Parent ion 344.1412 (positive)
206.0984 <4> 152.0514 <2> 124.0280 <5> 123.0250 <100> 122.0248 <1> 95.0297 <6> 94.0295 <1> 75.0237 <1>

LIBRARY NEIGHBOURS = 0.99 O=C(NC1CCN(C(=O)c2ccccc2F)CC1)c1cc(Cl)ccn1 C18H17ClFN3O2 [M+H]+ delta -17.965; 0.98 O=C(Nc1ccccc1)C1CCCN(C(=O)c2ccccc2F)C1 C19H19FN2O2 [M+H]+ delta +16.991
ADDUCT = [M+H]+
FORMULA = C18H18FN3O3
SMILES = Fc1ccccc1C(=O)N1CCC(NC(=O)c2ncccc2O)CC1
INSTRUMENT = Bruker timsTOF Pro 2
COLLISION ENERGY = 40 eV
CCS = 171.7
